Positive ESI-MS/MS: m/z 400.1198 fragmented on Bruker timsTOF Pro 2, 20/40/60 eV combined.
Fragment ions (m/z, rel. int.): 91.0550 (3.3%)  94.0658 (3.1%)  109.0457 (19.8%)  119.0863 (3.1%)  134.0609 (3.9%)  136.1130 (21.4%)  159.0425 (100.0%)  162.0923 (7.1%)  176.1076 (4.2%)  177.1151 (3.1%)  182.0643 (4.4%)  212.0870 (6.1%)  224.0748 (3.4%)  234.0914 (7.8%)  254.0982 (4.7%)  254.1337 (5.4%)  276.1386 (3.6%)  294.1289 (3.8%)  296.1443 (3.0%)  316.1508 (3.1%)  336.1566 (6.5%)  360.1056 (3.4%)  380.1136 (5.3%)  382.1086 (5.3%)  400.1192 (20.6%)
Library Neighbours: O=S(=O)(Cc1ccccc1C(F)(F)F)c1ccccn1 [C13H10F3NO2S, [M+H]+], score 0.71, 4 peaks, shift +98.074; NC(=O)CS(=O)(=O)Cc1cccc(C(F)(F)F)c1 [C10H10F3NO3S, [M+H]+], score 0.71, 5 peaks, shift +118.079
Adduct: [M+H]+
Formula: C19H20F3NO3S
Fragments: 382.1086 C19H19F3NO2S+, 380.1136 C19H20F2NO3S+, 360.1056 C19H19FNO3S+, 177.1151 C11H15NO+, 159.0425 C8H6F3+
Groups: amide, sulfone, benzene ring, trifluoromethyl
Smiles: CC(C)c1cccc(NC(=O)CS(=O)(=O)Cc2ccccc2C(F)(F)F)c1
